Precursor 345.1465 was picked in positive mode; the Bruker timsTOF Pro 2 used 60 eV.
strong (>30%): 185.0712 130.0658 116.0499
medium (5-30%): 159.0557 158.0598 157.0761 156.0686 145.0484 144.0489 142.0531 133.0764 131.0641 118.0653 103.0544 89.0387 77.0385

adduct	[M+H]+
formula	C19H16N6O
smiles	Cc1c(C(=O)Nc2cccc(-c3nnc[nH]3)c2)cnn1-c1ccccc1
